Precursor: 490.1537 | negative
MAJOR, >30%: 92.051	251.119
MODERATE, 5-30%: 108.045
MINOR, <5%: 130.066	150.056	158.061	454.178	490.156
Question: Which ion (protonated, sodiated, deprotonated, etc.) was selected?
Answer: [M+Cl]-
Question: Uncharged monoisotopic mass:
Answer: 455.1845
Question: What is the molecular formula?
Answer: C27H25N3O4
Question: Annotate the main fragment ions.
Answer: 251.119 C16H15N2O-, 108.045 C6H6NO-, 92.051 C6H6N-
Question: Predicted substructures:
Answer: amide; benzene ring
Question: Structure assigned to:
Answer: 1-(4-acetyl-3,4-dihydro-2H-1,4-benzoxazine-2-carbonyl)-N-phenyl-1,2,3,4-tetrahydroquinoline-2-carboxamide
Question: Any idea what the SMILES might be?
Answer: O=C(C1CN(C(C)=O)c2ccccc2O1)N1c2ccccc2CCC1C(=O)Nc1ccccc1
Question: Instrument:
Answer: Orbitrap ID-X, MSn scans merged into one pseudo-MS2
Question: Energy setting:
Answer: NCE 15/20/40/60 merged
